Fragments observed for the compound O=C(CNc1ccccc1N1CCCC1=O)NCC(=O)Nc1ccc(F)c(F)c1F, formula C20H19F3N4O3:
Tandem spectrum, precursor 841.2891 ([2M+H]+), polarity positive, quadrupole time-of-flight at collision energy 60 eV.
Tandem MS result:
strong (>30%): 403.138 [C20H18F3N4O2+] 189.103 [C11H13N2O+]
medium (5-30%): 246.123 [C13H16N3O2+] 228.116
weak (<5%): 247.131
Ion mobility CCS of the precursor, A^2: 268.5
